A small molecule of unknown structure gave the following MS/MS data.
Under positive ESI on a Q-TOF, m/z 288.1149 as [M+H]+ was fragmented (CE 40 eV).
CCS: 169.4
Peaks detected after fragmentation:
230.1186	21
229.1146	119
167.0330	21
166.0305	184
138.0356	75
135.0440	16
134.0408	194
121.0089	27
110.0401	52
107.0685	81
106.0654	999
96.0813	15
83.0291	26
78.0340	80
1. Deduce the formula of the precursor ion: C15H15FN3O2+
2. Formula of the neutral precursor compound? C15H14FN3O2
3. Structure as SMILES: c1cccnc1CCNC(=O)c1cc(F)cc(C(N)=O)c1
